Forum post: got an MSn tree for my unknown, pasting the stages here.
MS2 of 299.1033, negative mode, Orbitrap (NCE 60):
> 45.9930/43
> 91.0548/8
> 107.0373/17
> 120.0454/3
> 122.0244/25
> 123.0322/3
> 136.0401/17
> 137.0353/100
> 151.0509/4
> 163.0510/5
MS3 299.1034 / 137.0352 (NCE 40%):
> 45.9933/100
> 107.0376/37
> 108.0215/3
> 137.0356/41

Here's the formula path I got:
C16H15N2O4-, minus C10H10O2 gives C6H5N2O2-
1. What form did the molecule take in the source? [M-H]-
2. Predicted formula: C16H16N2O4
3. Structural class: Benzene and substituted derivatives / Benzoic acids and derivatives
4. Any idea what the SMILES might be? O=C(O)c1cc([N+](=O)[O-])ccc1NCCCc1ccccc1
5. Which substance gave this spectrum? NPPB
